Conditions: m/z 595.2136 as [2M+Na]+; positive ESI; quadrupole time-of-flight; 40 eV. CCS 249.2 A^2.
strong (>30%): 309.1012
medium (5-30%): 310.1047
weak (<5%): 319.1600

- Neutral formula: C16H15FN2O2
